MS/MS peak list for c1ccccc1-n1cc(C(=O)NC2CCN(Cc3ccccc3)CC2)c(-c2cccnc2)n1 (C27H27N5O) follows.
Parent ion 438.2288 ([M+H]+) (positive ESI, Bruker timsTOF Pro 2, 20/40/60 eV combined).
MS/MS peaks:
BIG PEAKS [above 30% of base peak]: 438.2289,248.0826,91.0544
MID-SIZE PEAKS [5-30%]: 220.0865,174.1283
SMALL PEAKS [below 5%]: 312.1506,265.1079,192.0803,172.1127
